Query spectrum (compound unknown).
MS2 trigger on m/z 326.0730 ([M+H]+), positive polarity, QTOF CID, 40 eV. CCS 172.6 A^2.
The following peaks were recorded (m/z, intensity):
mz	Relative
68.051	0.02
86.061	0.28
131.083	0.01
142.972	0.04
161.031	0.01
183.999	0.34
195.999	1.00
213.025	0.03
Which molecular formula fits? C14H16ClN3O2S
Which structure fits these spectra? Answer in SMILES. O=C(NCCc1nc2cc(Cl)ccc2s1)C1CC(O)CN1
